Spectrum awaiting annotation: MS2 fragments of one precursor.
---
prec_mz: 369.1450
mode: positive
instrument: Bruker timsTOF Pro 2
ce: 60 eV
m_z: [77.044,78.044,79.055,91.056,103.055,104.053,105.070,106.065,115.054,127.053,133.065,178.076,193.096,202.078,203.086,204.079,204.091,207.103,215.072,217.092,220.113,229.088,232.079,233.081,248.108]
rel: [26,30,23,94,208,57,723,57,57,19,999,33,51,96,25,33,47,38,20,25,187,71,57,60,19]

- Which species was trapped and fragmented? [M+H]+
- What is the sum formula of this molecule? C20H20N2O5
- Which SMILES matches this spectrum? N(CC(=O)O)C(=O)Cc1ccc(NC(=O)C2OCCc3ccccc32)cc1
